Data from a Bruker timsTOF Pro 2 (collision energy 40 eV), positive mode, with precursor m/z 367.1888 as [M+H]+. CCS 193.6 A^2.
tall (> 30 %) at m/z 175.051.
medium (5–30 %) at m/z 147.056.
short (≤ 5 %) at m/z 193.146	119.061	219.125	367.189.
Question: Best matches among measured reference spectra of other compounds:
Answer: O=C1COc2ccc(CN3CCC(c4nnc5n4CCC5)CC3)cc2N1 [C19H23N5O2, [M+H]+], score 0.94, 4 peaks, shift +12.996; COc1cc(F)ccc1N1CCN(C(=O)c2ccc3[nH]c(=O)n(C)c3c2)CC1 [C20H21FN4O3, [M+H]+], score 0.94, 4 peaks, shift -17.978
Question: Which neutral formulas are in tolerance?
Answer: C19H22N6O2 (+3.0 ppm), C11H26N8O4S (+4.8 ppm), C14H22F4N6O (+6.6 ppm), C18H29F3O2S (-6.9 ppm), C17H21F3N6 (+9.7 ppm); 59 CHNOPSFCl formulas within 10 ppm
Question: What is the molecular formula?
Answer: C19H22N6O2
Question: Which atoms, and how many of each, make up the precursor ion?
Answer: C19H23N6O2+
Question: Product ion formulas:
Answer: 193.146 C10H17N4+; 175.051 C9H7N2O2+; 147.056 C8H7N2O+
Question: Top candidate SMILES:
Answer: Cn1c(=O)[nH]c2cc(C(=O)N3CCCC(c4nnc5n4CCC5)C3)ccc21
